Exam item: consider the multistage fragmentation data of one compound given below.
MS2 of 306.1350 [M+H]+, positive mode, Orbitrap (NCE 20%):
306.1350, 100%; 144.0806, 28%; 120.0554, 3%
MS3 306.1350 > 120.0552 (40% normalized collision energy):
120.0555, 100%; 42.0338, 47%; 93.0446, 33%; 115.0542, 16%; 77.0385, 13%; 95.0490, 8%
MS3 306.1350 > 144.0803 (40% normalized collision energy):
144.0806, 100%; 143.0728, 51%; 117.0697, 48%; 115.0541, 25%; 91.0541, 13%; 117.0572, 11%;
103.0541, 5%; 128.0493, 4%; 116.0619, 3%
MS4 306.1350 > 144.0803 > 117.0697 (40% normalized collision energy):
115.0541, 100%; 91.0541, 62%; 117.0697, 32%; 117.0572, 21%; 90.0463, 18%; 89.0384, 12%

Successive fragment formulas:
C17H16N5O+ -(C11H10N2O)-> C6H6N3+
C17H16N5O+ -(C7H6N4O)-> C10H10N+ -(CHN)-> C9H9+
FORMULA: C17H15N5O
SMILES: O=C(NCCc1c[nH]c2ccccc12)c1ccc2nccn2n1
